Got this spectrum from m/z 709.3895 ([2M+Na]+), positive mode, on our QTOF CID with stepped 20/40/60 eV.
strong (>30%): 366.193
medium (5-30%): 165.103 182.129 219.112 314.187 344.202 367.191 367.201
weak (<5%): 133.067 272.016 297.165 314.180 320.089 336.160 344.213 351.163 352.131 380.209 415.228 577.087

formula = C18H25N5O2
smiles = CC(NC(=O)CCC(C)(C)C)C(=O)Nc1ccc(-n2cncn2)cc1
